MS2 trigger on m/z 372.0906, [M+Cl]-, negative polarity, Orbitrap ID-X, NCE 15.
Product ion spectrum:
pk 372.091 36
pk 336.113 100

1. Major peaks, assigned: 336.113 C14H18N5O3S-
2. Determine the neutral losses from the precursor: ClH (hydrogen chloride) to 336.113
3. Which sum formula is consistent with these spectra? C14H19N5O3S
4. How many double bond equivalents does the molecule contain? 8
5. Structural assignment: CNS(=O)(=O)N1CCN(C(=O)Cc2c[nH]c3ncccc23)CC1
